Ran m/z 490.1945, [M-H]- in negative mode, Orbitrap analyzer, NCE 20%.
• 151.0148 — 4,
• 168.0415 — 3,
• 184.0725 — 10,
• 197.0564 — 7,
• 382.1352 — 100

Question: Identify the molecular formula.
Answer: C22H29N5O8
Question: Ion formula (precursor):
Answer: C22H28N5O8-
Question: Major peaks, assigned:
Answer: 382.1352 C15H20N5O7-, 197.0564 C8H9N2O4-, 184.0725 C7H10N3O3-, 151.0148 C6H3N2O3-
Question: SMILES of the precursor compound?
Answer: CCOC(=O)C=CC(=O)N(CC(N)=O)NC(=O)C(C)NC(=O)C(C)NC(=O)OCc1ccccc1
